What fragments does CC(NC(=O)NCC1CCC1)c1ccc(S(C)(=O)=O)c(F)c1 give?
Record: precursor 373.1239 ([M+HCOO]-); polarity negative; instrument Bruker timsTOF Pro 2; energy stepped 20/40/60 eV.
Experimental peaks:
327.1178	100	C15H20FN2O3S-
173.0076	43	C7H6FO2S-
153.0012	7	C7H5O2S-
373.1234	5
216.0512	4	C9H11FNO2S-
89.0394	3
CCS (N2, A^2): 188.7
